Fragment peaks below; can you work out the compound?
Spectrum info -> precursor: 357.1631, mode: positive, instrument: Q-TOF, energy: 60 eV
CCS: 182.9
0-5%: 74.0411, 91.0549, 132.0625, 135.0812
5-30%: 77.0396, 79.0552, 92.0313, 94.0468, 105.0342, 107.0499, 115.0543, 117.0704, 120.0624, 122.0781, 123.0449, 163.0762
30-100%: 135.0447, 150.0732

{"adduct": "[M+H]+", "formula": "C17H22F2N2O4", "smiles": "O=C(NCc1ccc2c(c1)OCCCO2)C1COCCN1CC(F)F"}
